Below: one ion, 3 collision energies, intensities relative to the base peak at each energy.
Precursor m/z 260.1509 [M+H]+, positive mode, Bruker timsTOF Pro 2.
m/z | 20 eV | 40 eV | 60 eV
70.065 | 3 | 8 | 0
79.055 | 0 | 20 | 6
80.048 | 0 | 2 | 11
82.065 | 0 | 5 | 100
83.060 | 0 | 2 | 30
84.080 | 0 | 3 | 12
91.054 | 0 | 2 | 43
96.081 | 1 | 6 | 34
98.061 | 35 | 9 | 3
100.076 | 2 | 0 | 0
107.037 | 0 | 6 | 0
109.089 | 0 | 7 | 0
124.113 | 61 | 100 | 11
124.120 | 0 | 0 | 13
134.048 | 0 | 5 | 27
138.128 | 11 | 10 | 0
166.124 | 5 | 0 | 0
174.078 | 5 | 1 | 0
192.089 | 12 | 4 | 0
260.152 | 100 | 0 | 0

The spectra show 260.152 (C13H18N5O+) as the strongest signal at low energy, with 82.065 (C5H8N+) taking its place at high energy.
Question: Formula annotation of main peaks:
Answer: 192.089 C8H10N5O+; 138.128 C9H16N+; 124.113 C8H14N+; 98.061 C5H8NO+; 96.081 C6H10N+; 91.054 C7H7+; 84.080 C5H10N+; 82.065 C5H8N+
Question: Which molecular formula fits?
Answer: C13H17N5O
Question: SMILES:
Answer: N#Cc1ncn(CC(=O)N(C2CCCC2)C2CC2)n1
Question: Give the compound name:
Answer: 2-(3-cyano-1H-1,2,4-triazol-1-yl)-N-cyclopentyl-N-cyclopropylacetamide
